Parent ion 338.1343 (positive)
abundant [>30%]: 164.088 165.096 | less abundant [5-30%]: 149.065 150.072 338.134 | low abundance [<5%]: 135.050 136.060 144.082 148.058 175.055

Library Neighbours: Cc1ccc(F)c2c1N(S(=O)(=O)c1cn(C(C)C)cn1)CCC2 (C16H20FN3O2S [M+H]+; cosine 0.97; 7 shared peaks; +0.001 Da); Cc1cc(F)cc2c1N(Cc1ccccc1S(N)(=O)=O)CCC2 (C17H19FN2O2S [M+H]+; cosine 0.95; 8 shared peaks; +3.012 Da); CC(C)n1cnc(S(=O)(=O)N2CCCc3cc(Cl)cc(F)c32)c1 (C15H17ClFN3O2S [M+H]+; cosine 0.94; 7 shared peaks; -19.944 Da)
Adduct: [M+H]+
Formula: C16H20FN3O2S
Precursor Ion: C16H21FN3O2S+
Fragments: 164.088 C10H11FN+; 150.072 C9H9FN+
Rdbe: 8
Smiles: CCn1cc(S(=O)(=O)N2CCCc3ccc(F)c(C)c32)nc1C
Instrument: Bruker timsTOF Pro 2
Collision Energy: 20/40/60 eV combined
